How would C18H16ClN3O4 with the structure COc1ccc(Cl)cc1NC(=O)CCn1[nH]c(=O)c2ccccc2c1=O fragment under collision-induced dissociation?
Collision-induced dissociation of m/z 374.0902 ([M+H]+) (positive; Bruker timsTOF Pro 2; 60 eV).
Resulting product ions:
|Peak m/z|Int. %|label|
|:---|:---|:---|
|77.039|3|C6H5+|
|90.034|4|C6H4N+|
|102.034|13|C7H4N+|
|117.045|4|C7H5N2+|
|130.029|90|C8H4NO+|
|145.041|7||
|148.040|13|C8H6NO2+|
|163.051|100||
|175.051|29|C9H7N2O2+|
Ion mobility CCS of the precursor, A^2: 189.7
